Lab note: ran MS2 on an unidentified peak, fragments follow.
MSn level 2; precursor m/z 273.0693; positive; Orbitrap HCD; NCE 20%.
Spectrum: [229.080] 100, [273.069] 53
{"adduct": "[M+H]+", "formula": "C14H12N2O2S", "rdbe": "10", "groups": "carboxylic acid; pyridine; thiophene", "smiles": "Cc1cc(C)c2c(-n3cccc3)c(C(=O)O)sc2n1"}
